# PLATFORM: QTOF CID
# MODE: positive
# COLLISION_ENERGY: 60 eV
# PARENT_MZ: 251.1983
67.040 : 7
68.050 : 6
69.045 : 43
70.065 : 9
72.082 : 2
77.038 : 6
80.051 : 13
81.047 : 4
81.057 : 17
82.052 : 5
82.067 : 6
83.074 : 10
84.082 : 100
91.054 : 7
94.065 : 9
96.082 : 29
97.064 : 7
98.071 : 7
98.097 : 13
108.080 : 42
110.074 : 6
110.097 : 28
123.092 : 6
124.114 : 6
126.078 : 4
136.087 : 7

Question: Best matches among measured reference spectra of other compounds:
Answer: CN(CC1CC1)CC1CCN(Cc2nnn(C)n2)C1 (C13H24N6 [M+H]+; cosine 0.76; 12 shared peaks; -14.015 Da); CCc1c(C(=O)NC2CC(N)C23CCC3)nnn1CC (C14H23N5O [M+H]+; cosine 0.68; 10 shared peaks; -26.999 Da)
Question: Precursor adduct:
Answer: [M+H]+
Question: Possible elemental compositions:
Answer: C14H25F3 (+0.8 ppm), C12H22N6 (+1.7 ppm), C16H26O2 (-9.0 ppm); 6 CHNOPSFCl formulas within 10 ppm
Question: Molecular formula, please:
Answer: C12H22N6
Question: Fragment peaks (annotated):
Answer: 110.097 C7H12N+, 108.080 C7H10N+, 96.082 C6H10N+, 84.082 C5H10N+, 81.057 C5H7N+
Question: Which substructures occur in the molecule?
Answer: tertiary amine, piperidine, pyrrolidine
Question: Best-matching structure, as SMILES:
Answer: Cn1nnc(CN2CCC(N3CCCC3)CC2)n1
